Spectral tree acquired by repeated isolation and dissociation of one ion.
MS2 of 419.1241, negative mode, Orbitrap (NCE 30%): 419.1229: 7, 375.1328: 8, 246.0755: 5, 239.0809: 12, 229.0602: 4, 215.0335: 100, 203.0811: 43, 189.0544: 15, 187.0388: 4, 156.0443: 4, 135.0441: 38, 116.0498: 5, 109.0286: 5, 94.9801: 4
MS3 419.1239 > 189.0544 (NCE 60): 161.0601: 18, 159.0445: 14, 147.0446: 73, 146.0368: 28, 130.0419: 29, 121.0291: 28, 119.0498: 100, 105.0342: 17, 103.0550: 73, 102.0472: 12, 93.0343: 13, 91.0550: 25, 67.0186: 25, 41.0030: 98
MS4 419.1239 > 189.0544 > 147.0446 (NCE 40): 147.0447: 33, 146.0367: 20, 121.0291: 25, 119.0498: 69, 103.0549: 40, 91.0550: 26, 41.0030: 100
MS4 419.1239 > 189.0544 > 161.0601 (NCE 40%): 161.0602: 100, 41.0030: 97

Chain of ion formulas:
C23H19N2O6- -(C12H10N2O3)-> C11H9O3- -(C2H2O)-> C9H7O2-
C23H19N2O6- -(C12H10N2O3)-> C11H9O3- -(CO)-> C10H9O2-
So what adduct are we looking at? [M-H]-
Identify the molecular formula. C23H20N2O6
Name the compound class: Organic acids and derivatives > Carboxylic acids and derivatives
What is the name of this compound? EiM07-20340
Inferred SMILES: Cc1c(CC(=O)NC(Cc2c[nH]c3ccccc23)C(=O)O)c(=O)oc2cc(O)ccc12
